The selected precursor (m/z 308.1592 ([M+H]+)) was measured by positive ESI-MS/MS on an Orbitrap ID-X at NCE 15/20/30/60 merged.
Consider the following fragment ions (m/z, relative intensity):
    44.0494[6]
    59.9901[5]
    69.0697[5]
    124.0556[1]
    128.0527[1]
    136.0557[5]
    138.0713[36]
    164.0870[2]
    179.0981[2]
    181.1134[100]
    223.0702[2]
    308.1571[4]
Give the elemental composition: C16H22FN3S
Structure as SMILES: Fc1ccc(N2CCN(C(=S)NC3CCCC3)CC2)cc1
